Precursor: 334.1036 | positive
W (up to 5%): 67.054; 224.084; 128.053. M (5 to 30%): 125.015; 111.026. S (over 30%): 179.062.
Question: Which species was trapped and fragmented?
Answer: [M+H]+
Question: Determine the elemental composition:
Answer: C18H20ClNOS
Question: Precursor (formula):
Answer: C18H21ClNOS+
Question: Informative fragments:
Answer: 125.015 = chlorobenzyl
Question: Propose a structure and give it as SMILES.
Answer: O=C(NCCc1ccsc1)C1(c2ccc(Cl)cc2)CCCC1
Question: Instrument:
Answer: Orbitrap ID-X
Question: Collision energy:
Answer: NCE 30%
